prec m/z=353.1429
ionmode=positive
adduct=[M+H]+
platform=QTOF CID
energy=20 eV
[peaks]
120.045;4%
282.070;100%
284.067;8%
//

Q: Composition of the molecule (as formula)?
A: C19H20N4OS
Q: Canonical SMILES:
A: C1CC1N(C)Cc1ccc2nc(NC(=O)c3ccncc3C)sc2c1
Q: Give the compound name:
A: N-(6-{[cyclopropyl(methyl)amino]methyl}-1,3-benzothiazol-2-yl)-3-methylpyridine-4-carboxamide
